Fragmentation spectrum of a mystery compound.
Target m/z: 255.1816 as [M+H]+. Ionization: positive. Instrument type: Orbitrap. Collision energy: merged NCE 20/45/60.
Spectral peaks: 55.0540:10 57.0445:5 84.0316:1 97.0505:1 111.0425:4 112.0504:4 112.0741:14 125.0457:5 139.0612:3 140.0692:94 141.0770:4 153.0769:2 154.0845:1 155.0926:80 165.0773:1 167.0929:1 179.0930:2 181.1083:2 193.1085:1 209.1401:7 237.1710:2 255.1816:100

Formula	C12H22N4O2
Smiles	CCCCC(CO)Nc1nc(NC)ncc1OC
Name	Interferon receptor agonist
